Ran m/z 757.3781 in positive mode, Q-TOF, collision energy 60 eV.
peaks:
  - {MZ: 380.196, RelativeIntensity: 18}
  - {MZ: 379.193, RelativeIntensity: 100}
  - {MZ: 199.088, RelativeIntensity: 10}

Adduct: [2M+H]+
What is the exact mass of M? 378.1856
Assigned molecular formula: C22H23FN4O
